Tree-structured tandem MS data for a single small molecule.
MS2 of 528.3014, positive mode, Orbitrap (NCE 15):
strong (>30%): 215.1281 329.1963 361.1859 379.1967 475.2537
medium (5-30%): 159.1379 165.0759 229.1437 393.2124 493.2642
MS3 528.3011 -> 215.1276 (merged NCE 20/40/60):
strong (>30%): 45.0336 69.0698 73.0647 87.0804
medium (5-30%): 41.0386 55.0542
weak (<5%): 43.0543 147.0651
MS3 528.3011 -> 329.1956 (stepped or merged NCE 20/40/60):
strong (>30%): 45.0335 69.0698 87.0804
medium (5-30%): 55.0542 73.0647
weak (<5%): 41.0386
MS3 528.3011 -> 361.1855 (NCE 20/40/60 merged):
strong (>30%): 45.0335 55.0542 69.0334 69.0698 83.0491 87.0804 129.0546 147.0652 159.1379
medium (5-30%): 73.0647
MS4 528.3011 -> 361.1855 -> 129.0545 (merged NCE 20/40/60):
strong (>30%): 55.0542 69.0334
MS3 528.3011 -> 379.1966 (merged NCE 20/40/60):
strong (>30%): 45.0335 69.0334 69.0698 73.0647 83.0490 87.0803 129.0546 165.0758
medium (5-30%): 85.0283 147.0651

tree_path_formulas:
C23H46NO12+ -(C12H27NO8)-> C11H19O4+
C23H46NO12+ -(C6H17NO6)-> C17H29O6+
C23H46NO12+ -(C6H17NO4)-> C17H29O8+ -(C11H20O5)-> C6H9O3+
C23H46NO12+ -(C6H15NO3)-> C17H31O9+
{"adduct": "[M+NH4]+", "formula": "C23H42O12", "smiles": "CCC(C)C(O)C(=O)OC(C(=O)OC(C(=O)OCC(O)C(O)C(O)C(O)CO)C(C)CC)C(C)C"}
